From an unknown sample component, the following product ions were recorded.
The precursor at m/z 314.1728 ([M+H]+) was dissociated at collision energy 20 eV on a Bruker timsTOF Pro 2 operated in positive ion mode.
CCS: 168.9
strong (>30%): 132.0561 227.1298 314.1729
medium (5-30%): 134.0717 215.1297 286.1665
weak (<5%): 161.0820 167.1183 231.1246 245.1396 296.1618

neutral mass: 313.1651
fragments: 227.1298 C13H15N4+, 215.1297 C12H15N4+, 132.0561 C7H6N3+
formula: C15H19N7O
rdbe: 10
groups: alcohol, tertiary amine, piperidine, imidazole, pyrimidine
smiles: OC1(Cn2ccnn2)CCCN(Cc2cn3cccnc3n2)C1
name: 1-({imidazo[1,2-a]pyrimidin-2-yl}methyl)-3-[(1H-1,2,3-triazol-1-yl)methyl]piperidin-3-ol
